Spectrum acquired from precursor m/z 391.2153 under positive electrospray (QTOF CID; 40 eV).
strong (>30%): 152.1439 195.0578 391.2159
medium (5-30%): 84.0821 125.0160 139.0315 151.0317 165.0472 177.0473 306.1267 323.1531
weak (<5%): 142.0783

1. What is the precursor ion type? [M+H]+
2. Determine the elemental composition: C22H31ClN2O2
3. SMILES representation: O=C(NC1CCN(C2CCCC2)CC1)C1(c2cccc(Cl)c2)CCOCC1
